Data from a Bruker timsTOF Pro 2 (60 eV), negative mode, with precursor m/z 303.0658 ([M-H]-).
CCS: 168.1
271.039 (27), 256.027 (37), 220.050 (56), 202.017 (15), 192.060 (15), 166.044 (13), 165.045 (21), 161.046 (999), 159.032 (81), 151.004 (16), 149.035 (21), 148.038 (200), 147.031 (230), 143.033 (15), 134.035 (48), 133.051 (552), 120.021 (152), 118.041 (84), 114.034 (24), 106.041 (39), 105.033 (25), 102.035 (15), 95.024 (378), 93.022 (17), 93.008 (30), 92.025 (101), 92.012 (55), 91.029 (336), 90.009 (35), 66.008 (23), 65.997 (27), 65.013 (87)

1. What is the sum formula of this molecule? C14H13ClN4O2
2. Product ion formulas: 220.050 C13H6N3O-, 161.046 C7H5N4O-, 159.032 C7H3N4O-, 147.031 C6H3N4O-, 133.051 C6H5N4-, 120.021 C5H2N3O-, 118.041 C6H4N3-, 92.025 C4H2N3-
3. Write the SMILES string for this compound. Cc1noc2ncnc(NC(CO)c3cccc(Cl)c3)c12
